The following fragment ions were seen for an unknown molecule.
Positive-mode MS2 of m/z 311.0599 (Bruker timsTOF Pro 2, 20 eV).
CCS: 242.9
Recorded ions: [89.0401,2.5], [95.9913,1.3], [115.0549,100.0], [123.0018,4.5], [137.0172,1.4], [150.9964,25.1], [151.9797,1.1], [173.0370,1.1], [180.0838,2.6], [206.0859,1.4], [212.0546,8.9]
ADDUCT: [M+H]+
FORMULA: C15H10N4O2S
SMILES: C(#Cc1ccccc1)COC(=O)c1sccc1-n1cnnn1
